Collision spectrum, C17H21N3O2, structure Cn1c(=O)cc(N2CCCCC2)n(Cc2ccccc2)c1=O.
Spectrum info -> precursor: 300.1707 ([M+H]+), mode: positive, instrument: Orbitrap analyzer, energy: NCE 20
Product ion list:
91.0542 548 C7H7+
179.0818 116 C9H11N2O2+
208.1083 178 C10H14N3O2+
300.1712 999 C17H22N3O2+
